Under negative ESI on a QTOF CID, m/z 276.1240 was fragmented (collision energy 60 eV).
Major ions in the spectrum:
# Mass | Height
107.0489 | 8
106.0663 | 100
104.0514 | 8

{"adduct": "[M-H]-", "formula": "C15H19NO4", "smiles": "Cc1cc(NC(=O)CCC2CCCO2)ccc1C(=O)O"}
